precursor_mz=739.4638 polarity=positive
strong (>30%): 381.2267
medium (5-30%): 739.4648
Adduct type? [2M+Na]+
Neutral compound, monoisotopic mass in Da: 358.2369
MolecularFormula: C20H30N4O2
Instrument: Bruker timsTOF Pro 2
Which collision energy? 20 eV
Collision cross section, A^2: 271.9
